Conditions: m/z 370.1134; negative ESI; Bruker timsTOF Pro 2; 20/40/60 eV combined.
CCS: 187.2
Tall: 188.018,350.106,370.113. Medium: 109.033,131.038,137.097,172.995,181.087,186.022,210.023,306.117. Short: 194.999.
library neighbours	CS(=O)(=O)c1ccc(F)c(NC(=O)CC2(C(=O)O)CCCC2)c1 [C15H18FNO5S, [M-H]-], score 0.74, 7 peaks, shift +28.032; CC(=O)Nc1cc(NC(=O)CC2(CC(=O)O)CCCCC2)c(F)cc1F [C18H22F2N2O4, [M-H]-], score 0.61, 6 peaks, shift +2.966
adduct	[M-H]-
formula	C17H22FNO5S
fragments	350.106 C17H20NO5S-; 306.117 C16H20NO3S-; 210.023 C9H8NO3S-; 188.018 C7H7FNO2S-; 181.087 C10H13O3-; 172.995 C6H4FNO2S-; 137.097 C9H13O-; 131.038 C8H5NO-
name	2-(1-{[(2-fluoro-5-methanesulfonylphenyl)carbamoyl]methyl}cyclohexyl)acetic acid
smiles	CS(=O)(=O)c1ccc(F)c(NC(=O)CC2(CC(=O)O)CCCCC2)c1
